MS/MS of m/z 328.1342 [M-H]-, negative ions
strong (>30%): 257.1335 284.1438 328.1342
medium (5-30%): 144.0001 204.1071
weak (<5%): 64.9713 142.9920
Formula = C14H23N3O4S
Groups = carboxylic acid, sulfonamide, piperidine, pyrazole
Smiles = CC1(C)CCC(C)(C)N(S(=O)(=O)c2cnn(CC(=O)O)c2)C1
Name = 2-{4-[(2,2,5,5-tetramethylpiperidin-1-yl)sulfonyl]-1H-pyrazol-1-yl}acetic acid
Instrument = Bruker timsTOF Pro 2
Collision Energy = 20 eV
Ccs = 176.2
